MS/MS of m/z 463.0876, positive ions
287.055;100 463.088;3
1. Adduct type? [M+H]+
2. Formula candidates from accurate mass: C28H15ClF4 (+1.0 ppm), C21H18O12 (+1.1 ppm), C20H20Cl2N6OS (+1.5 ppm), C26H12ClFN6 (+1.6 ppm), C29H16FO3P (-3.9 ppm); 215 CHNOPSFCl formulas within 5 ppm
3. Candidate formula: C21H18O12
4. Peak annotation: 287.055 C15H11O6+
5. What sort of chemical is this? Phenylpropanoids and polyketides > Flavonoids > Flavonoid glycosides
6. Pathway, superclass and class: Shikimates and Phenylpropanoids / Flavonoids
7. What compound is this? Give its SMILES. O=C(O)C1OC(Oc2cc(-c3cc(=O)c4c(O)cc(O)cc4o3)ccc2O)C(O)C(O)C1O
8. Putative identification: Luteolin 3'-o-glucuronide
9. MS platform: Orbitrap ID-X
10. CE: 30% (normalized)
